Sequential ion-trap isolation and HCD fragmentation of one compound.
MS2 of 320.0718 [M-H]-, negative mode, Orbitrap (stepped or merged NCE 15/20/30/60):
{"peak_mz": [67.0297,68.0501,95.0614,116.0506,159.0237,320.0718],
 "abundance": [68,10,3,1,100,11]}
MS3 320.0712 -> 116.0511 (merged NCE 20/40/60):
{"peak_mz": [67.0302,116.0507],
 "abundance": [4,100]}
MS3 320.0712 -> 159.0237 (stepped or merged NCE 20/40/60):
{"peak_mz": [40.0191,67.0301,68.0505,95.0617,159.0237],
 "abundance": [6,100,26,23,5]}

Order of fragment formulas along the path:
C14H14N3O4S- -(C6H8N2O4S)-> C8H6N-
- Identify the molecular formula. C14H15N3O4S
- Structure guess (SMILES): CCn1nccc1S(=O)(=O)N1c2ccccc2CC1C(=O)O
